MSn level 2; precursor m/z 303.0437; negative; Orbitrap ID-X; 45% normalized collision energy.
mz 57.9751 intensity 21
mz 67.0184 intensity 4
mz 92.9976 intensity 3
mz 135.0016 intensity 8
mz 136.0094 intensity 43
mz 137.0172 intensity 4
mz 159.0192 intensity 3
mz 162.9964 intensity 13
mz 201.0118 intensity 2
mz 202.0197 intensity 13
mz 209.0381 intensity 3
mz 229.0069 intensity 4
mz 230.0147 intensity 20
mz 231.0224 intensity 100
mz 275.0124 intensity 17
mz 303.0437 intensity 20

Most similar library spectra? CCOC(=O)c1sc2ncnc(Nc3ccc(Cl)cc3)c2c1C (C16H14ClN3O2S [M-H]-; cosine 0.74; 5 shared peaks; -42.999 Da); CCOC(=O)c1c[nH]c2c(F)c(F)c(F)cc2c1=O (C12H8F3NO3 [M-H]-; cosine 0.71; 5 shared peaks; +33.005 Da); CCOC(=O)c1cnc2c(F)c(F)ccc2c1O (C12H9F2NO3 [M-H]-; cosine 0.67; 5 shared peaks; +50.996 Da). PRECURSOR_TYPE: [M-H]-. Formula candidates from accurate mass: C12H14FO6P (-0.7 ppm), C16H13ClO4 (+2.4 ppm), C14H12N2O4S (-2.6 ppm), C10H5F5N6 (+4.6 ppm), C14H9FN2O5 (+4.7 ppm); 33 CHNOPSFCl formulas within 5 ppm. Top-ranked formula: C14H12N2O4S. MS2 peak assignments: 275.0124 C12H7N2O4S-, 231.0224 C11H7N2O2S-, 230.0147 C11H6N2O2S-, 162.9964 C7H3N2OS-, 136.0094 C6H4N2S-. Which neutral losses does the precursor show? C2H4 (ethylene) to 275.0124. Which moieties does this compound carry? ester, amide, nitrile, furan, thiophene. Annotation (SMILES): CCOC(=O)c1sc(NC(=O)c2ccco2)c(C#N)c1C.
